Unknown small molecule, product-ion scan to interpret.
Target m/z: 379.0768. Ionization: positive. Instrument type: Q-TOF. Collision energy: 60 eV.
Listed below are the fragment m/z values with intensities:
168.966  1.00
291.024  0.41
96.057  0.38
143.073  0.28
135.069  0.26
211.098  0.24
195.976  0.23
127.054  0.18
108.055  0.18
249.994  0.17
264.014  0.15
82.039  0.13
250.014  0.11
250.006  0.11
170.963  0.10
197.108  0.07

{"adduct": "[M+H]+", "formula": "C16H19BrN4O2", "smiles": "COC(C)C(=O)N1CCn2c(Cc3cccc(Br)c3)nnc2C1"}
